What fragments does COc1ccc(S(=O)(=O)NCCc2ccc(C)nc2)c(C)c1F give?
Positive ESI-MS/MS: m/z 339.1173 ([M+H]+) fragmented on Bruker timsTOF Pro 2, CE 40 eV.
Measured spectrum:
339.118 (219) <C16H20FN2O3S+>
189.002 (47) <C7H6FO3S+>
155.051 (39)
139.056 (113) <C8H8FO+>
135.092 (131) <C8H11N2+>
121.077 (28) <C7H9N2+>
120.081 (115)
107.073 (1000) <C7H9N+>
106.066 (105) <C7H8N+>
92.050 (26)
CCS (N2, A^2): 177.7
